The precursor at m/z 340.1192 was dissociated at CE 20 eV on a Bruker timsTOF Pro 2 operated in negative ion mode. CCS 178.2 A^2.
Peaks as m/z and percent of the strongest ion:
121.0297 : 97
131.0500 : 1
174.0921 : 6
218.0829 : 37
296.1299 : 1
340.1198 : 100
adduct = [M-H]-
neutral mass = 341.1263
precursor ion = C19H18NO5-
formula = C19H19NO5
groups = carboxylic acid; amide; phenol; benzene ring
smiles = O=C(O)c1ccccc1CCC(=O)N1CCOc2cc(O)ccc2C1
